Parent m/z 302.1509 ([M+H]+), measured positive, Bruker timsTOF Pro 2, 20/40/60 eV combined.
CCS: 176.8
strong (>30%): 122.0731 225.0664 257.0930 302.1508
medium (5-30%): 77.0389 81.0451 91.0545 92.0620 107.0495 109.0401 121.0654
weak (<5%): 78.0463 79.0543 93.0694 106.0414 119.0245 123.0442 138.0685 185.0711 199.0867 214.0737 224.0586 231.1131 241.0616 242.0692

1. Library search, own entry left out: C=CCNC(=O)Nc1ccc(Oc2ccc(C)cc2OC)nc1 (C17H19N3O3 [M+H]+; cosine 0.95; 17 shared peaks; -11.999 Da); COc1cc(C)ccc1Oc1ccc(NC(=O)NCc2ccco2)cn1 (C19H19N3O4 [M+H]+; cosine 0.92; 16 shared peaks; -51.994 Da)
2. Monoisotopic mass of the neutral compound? 301.1426
3. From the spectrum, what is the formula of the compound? C16H19N3O3
4. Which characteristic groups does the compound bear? methoxy, urea, benzene ring, pyridine
5. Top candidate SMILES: c1(Oc2ccc(C)cc2OC)ccc(NC(=O)NCC)cn1
